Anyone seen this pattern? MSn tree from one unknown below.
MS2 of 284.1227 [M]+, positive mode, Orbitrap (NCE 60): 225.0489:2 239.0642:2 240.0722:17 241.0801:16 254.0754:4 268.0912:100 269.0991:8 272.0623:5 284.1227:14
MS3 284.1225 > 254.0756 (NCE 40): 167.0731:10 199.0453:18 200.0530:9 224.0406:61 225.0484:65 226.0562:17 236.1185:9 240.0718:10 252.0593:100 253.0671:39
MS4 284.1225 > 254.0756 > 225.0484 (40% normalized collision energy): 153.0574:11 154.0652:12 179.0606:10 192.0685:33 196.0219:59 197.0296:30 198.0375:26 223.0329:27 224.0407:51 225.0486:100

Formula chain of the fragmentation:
C16H18N3S+ -(C2H6)-> C14H12N3S+ -(CH3N)-> C13H9N2S+
FORMULA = C16H18N3S+
SMILES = c1cc(=[N+](C)C)cc2sc3cc(N(C)C)ccc3nc1-2
